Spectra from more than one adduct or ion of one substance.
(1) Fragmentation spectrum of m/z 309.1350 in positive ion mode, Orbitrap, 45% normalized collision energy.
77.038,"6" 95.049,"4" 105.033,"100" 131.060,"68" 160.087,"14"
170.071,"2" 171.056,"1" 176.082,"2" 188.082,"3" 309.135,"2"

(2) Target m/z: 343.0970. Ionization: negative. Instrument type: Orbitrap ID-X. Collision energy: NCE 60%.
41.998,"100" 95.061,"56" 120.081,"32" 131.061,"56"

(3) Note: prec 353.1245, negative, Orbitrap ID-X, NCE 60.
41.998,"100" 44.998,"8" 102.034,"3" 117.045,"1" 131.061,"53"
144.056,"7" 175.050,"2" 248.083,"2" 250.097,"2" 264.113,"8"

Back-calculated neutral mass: 308.1277 from 309.1350 as [M+H]+, 308.1276 from 343.0970 as [M+Cl]-, 308.1263 from 353.1245 as [M+HCOO]-.
- Which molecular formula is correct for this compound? C17H16N4O2
- Assign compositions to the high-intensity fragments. from the [M+HCOO]- precursor, 264.113 C16H14N3O-, 144.056 C8H6N3-, 131.061 C8H7N2-, 41.998 CNO-
- Please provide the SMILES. NC(=O)Cn1c(CNC(=O)c2ccccc2)nc2ccccc21
